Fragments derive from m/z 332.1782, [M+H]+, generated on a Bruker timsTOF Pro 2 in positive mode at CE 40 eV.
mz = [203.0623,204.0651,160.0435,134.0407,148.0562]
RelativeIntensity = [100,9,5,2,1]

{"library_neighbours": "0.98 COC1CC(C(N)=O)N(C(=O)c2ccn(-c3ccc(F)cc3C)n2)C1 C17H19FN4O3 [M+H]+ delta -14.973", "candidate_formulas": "C18H22FN3O2 (+4.0 ppm), C21H21N3O (+7.4 ppm), C11H19F2N9O (+8.6 ppm); 35 CHNOPSFCl formulas within 10 ppm", "formula": "C18H22FN3O2", "fragments": "203.0623 C11H8FN2O+, 160.0435 C9H5FN2+", "smiles": "c1cc(-n2nc(C(=O)N3CCC(OCC)CC3)cc2C)ccc1F"}
